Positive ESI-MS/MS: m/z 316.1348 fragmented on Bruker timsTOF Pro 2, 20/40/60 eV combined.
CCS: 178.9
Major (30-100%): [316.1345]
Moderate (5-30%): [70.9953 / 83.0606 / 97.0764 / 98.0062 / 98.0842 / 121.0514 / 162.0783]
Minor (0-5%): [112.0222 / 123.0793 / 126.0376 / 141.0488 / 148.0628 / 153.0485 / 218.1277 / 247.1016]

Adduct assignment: [M+H]+. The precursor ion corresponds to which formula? C14H18N7S+. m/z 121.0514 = C5H5N4+. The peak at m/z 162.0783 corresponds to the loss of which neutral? C7H10N2S. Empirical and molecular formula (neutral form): C14H17N7S. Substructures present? tertiary amine, piperazine, thiazole. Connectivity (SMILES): CC1CN(Cc2cscn2)CCN1c1ccc2nncn2n1.
